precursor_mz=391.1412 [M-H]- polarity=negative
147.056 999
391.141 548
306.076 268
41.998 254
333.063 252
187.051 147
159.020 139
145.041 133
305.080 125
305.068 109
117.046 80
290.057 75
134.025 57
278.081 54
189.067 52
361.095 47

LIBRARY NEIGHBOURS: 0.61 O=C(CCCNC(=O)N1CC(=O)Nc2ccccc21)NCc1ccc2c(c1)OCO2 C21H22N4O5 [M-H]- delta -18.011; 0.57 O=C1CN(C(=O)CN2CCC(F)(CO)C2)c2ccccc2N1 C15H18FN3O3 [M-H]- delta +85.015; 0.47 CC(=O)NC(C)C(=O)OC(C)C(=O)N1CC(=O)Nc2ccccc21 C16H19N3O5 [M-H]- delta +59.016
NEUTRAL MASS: 392.1485
FORMULA: C21H20N4O4
FRAGMENTS: 361.095 C19H13N4O4-; 333.063 C17H9N4O4-; 305.068 C16H9N4O3-; 290.057 C16H8N3O3-; 187.051 C10H7N2O2-; 134.025 C7H4NO2-; 41.998 CNO-
SMILES: c1(NC(C)=O)cccc(-c2nc(-c3ccc4c(c3)oc(=O)n4C(C)C)no2)c1C
NAME: N-(2-METHYL-3-{3-[2-OXO-3-(PROPAN-2-YL)-2,3-DIHYDRO-1,3-BENZOXAZOL-6-YL]-1,2,4-OXADIAZOL-5-YL}PHENYL)ACETAMIDE
INSTRUMENT: Orbitrap ID-X, MSn scans merged into one pseudo-MS2
COLLISION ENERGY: stepped or merged NCE 20/40/45/60
